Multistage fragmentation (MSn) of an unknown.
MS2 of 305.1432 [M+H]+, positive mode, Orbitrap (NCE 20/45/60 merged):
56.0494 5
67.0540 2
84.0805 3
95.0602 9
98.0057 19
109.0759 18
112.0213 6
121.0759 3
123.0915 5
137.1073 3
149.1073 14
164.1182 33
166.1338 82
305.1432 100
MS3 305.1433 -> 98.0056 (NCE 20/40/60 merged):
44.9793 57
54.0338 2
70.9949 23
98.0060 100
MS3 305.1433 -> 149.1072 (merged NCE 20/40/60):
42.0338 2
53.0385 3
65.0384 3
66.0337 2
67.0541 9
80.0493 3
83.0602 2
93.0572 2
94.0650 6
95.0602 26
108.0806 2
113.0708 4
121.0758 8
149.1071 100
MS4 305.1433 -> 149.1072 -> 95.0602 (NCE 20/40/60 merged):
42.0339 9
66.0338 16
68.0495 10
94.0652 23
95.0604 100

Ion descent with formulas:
C15H21N4OS+ -(C11H17N3O)-> C4H4NS+
C15H21N4OS+ -(C6H8N2OS)-> C9H13N2+ -(C4H6)-> C5H7N2+
Empirical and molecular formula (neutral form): C15H20N4OS. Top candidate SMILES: Cc1cc(C2CCN(C(=O)CCc3cncs3)CC2)n[nH]1.
